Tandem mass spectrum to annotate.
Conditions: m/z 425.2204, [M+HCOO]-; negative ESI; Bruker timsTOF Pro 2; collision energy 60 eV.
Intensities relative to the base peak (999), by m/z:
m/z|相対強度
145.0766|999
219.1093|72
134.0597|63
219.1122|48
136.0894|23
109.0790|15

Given [M+HCOO]-, one obtains M = 425.2204 - 44.9982 = 380.2222 Da.
Note: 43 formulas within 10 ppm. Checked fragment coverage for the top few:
C15H28N10S +0.8 ppm, 100%
C22H28N4O2 +2.6 ppm, 100%
C17H29ClN8 +4.8 ppm, 100%
C17H26F2N8 -7.0 ppm, 100%
Both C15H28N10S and C22H28N4O2 rationalize the MS/MS pattern to the same extent, and the correct formula is C22H28N4O2 (+2.6 ppm, RDBE 11).
So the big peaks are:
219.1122 C12H15N2O2-, loss of C11H14N2O2
145.0766 C9H9N2-, loss of C14H20N2O4
134.0597 C8H8NO-, loss of C15H21N3O3
Which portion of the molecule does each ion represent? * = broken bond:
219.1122 *C(O)CN1CCN(c2cccc(O)c2)CC1
145.0766 *n1cnc2cc(C)c(C)cc21
Our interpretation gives 3-{4-[3-(5,6-dimethyl-1H-1,3-benzodiazol-1-yl)-2-hydroxypropyl]piperazin-1-yl}phenol (C22H28N4O2): C(O)(CN1CCN(c2cccc(O)c2)CC1)Cn1cnc2cc(C)c(C)cc21
